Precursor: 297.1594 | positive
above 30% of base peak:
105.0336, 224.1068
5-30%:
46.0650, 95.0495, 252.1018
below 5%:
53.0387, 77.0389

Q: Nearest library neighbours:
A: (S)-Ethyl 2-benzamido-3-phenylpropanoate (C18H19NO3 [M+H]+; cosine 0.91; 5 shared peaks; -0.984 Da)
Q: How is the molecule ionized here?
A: [M+H]+
Q: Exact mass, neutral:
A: 296.1525
Q: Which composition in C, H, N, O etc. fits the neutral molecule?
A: C18H20N2O2
Q: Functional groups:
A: amide; benzene ring
Q: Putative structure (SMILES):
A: CCNC(=O)C(Cc1ccccc1)NC(=O)c1ccccc1
Q: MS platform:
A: Orbitrap ID-X
Q: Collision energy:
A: stepped or merged NCE 15/20/60
